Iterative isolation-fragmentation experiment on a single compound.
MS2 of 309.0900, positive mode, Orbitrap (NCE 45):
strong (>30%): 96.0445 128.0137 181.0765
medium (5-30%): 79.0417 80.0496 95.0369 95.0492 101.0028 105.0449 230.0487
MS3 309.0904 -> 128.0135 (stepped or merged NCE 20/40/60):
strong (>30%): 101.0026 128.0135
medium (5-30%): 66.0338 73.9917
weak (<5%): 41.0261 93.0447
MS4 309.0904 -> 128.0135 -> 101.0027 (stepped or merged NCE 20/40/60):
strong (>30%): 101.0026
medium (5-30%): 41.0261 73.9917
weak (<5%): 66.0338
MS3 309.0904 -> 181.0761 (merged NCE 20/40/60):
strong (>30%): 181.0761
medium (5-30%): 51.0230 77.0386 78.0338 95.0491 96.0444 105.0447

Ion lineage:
C17H14ClN4+ -(C12H9N2)-> C5H5ClN2+ -(CHN)-> C4H4ClN+
C17H14ClN4+ -(C5H5ClN2)-> C12H9N2+
ADDUCT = [M+H]+
FORMULA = C17H13ClN4
SMILES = Clc1ccc(NN=C(c2ccccc2)c2ccccn2)nc1
NAME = JIB 04
